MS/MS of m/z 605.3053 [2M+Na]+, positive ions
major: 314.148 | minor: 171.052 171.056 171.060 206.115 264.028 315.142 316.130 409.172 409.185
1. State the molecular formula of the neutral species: C15H21N3O3
2. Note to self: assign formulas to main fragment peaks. 314.148 C15H21N3NaO3+; 171.056 C10H7N2O+
3. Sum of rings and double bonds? 7
4. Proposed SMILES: Cc1cc(CN2C(=O)NC3(CCCCCCC3)C2=O)no1
5. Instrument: Bruker timsTOF Pro 2
6. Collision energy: 60 eV
7. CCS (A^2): 256.1
